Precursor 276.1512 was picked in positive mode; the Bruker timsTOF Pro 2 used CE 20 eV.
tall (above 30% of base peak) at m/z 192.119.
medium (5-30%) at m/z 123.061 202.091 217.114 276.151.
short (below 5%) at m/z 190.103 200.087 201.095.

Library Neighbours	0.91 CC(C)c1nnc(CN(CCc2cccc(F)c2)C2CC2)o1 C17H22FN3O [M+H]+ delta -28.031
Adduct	[M+H]+
Neutral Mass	275.1434
Formula	C15H18FN3O
Fragments	192.119 C12H15FN+; 123.061 C8H8F+
Smiles	C1CC1N(CCc1cccc(F)c1)Cc1nnc(C)o1
Name	N-[2-(3-fluorophenyl)ethyl]-N-[(5-methyl-1,3,4-oxadiazol-2-yl)methyl]cyclopropanamine
